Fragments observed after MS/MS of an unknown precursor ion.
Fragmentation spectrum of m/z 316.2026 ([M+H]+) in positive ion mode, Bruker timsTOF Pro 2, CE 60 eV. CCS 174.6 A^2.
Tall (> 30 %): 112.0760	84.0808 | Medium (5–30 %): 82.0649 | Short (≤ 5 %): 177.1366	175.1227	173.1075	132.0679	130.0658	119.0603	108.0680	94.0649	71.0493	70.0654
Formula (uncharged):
C18H25N3O2
Identify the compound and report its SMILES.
CN1C(=O)CCCC1C(=O)Nc1ccccc1N1CCCCC1
